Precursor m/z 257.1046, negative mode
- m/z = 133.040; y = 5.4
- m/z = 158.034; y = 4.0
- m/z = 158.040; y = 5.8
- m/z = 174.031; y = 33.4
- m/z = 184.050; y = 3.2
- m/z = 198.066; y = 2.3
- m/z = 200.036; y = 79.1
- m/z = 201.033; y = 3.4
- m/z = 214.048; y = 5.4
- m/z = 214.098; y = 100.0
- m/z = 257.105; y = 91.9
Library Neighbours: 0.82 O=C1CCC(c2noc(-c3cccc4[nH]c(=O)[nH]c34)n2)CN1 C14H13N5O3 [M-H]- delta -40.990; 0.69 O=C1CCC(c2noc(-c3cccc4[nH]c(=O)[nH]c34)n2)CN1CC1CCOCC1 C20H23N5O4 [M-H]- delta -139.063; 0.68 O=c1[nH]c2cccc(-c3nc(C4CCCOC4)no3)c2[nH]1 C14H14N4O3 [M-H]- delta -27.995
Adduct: [M-H]-
Formula: C13H14N4O2
Fragments: 214.048 C10H6N4O2-; 200.036 C9H4N4O2-; 133.040 C7H5N2O-
Smiles: CC(C)Cc1noc(-c2cccc3[nH]c(=O)[nH]c23)n1
Instrument: Bruker timsTOF Pro 2
Collision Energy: 20 eV
Ccs: 164.4
